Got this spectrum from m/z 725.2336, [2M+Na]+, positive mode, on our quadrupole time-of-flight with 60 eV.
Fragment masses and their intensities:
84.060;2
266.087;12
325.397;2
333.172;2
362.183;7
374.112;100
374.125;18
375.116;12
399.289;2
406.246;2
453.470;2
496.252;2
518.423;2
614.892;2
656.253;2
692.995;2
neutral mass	351.1219
formula	C19H17N3O4
fragments	374.112 C19H17N3NaO4+
